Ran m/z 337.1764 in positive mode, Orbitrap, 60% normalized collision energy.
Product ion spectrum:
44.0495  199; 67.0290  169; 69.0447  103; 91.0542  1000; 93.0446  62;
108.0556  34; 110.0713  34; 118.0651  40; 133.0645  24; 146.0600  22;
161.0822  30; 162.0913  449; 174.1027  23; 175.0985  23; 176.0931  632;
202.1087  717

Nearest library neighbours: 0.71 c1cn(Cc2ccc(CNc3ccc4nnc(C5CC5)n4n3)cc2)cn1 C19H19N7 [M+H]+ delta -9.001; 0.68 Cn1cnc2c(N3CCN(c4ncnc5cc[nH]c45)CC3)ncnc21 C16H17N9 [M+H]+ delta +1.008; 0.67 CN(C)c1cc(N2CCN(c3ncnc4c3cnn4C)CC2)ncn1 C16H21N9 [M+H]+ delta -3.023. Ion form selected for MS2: [M+H]+. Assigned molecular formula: C18H20N6O. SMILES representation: Cc1nc(NCCNC(=O)Cc2ccccc2)cc(-n2cccn2)n1.
